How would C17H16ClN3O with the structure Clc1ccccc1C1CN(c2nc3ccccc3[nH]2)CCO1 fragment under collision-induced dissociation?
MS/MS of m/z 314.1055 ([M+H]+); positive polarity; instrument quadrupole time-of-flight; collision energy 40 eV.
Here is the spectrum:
<pre>
ion 92.0500: 5
ion 118.0531: 6 "C7H6N2+"
ion 119.0608: 38 "C7H7N2+"
ion 125.0158: 4 "C7H6Cl+"
ion 132.0601: 4
ion 143.0609: 3 "C9H7N2+"
ion 146.0726: 3
ion 158.0716: 4 "C9H8N3+"
ion 160.0874: 100 "C9H10N3+"
ion 207.0926: 3
ion 233.0953: 11
ion 234.1029: 50 "C15H12N3+"
ion 242.0607: 4
ion 243.0679: 4
ion 260.1187: 2 "C17H14N3+"
ion 269.0718: 4
ion 270.0797: 8 "C15H13ClN3+"
ion 296.0960: 3 "C17H15ClN3+"
ion 314.1062: 10 "C17H17ClN3O+"
</pre>
CCS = 172.4
